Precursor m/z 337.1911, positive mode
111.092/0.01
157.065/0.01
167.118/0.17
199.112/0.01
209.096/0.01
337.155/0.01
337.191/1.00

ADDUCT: [M+H]+
FORMULA: C21H24N2O2
FRAGMENTS: 167.118 C9H15N2O+
NAME: 3-(4-phenylphenoxy)-1-(3,4,5-trimethylpyrazolyl)propan-2-ol
SMILES: Cc1nn(CC(O)COc2ccc(-c3ccccc3)cc2)c(C)c1C
INSTRUMENT: Orbitrap ID-X
COLLISION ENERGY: NCE 20
